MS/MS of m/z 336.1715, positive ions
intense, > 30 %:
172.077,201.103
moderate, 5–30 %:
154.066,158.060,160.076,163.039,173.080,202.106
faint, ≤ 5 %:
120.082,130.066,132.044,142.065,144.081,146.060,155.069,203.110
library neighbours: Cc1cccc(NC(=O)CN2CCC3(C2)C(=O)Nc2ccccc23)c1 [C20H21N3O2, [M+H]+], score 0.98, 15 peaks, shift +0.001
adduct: [M+H]+
formula: C20H21N3O2
fragments: 201.103 C12H13N2O+, 172.077 C11H10NO+, 160.076 C10H10NO+, 158.060 C10H8NO+, 154.066 C11H8N+
smiles: Cc1ccccc1NC(=O)CN1CCC2(C1)C(=O)Nc1ccccc12
name: N-(2-methylphenyl)-2-{2-oxo-1,2-dihydrospiro[indole-3,3'-pyrrolidin]-1'-yl}acetamide
instrument: Bruker timsTOF Pro 2
collision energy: 40 eV
ccs: 184.4
